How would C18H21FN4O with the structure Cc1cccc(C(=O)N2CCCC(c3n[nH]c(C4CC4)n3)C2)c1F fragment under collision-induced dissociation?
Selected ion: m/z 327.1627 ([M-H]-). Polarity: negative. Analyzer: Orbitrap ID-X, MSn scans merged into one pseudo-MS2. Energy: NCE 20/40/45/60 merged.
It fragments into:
41.9982	11	CNO-
65.0143	4	C3HN2-
89.0392	8	C7H5-
107.0614	20	C6H7N2-
109.0456	7	C7H6F-
121.0643	10	C6H7N3-
122.0722	4	C6H8N3-
134.0719	3	C7H8N3-
147.0800	5	C8H9N3-
162.1035	26	C9H12N3-
174.1032	3	C10H12N3-
217.1093	7	C11H13N4O-
281.1480	48
307.1562	4	C18H19N4O-
327.1623	100	C18H20FN4O-
